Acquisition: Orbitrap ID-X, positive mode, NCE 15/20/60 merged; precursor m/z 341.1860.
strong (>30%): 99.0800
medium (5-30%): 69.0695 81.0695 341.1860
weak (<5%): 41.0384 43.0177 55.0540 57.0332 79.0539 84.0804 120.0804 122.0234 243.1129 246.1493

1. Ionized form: [M+H]+
2. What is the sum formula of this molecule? C20H24N2O3
3. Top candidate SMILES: CCN(C(=O)c1ccnc(OCC2CCOCC2)c1)c1ccccc1
